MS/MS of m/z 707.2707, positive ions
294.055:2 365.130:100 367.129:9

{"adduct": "[2M+Na]+", "formula": "C19H22N2O2S", "instrument": "Bruker timsTOF Pro 2", "collision_energy": "stepped 20/40/60 eV", "ccs": "265.4"}
